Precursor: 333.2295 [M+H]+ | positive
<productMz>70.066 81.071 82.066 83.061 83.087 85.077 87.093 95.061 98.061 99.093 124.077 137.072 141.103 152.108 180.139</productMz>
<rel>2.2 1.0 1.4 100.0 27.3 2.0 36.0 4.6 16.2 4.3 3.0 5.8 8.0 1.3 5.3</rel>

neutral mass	332.2212
candidate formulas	C17H33ClN2O2 (-2.5 ppm), C18H28N4O2 (+3.0 ppm), C18H36OS2 (+4.4 ppm); 14 CHNOPSFCl formulas within 10 ppm
formula	C18H28N4O2
fragments	180.139 C11H18NO+, 141.103 C7H13N2O+, 137.072 C7H9N2O+, 98.061 C5H8NO+, 95.061 C5H7N2+, 87.093 C4H11N2+, 83.087 C6H11+, 83.061 C4H7N2+
rdbe	7
groups	amide; piperazine; pyrazole
smiles	Cc1cnn(CCC(=O)N2CCN(C(=O)C3CCCCC3)CC2)c1
name	1-(4-cyclohexanecarbonylpiperazin-1-yl)-3-(4-methyl-1H-pyrazol-1-yl)propan-1-one
instrument	Bruker timsTOF Pro 2
collision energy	60 eV
ccs	184.4
